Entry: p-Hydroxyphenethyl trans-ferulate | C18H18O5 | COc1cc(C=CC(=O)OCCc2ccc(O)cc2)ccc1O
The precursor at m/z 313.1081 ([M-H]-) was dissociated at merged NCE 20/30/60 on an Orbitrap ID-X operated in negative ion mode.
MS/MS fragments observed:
<mzs>193.050 134.037 313.107 133.029 135.045 149.061 117.034 179.035</mzs>
<intensities>100 68 22 11 7 7 6 6</intensities>
<ion>"C10H9O4-" "C8H6O2-" "C18H17O5-" "C8H5O2-" "C8H7O2-" "C9H9O2-" "C8H5O-" "C9H7O4-"</ion>
